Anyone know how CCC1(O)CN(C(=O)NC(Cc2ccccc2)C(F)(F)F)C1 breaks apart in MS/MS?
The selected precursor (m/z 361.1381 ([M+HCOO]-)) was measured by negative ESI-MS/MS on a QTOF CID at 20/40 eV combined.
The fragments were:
strong (>30%): 100.076 143.085 211.124 295.123 315.133
medium (5-30%): 218.121
Ion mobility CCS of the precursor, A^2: 175.1
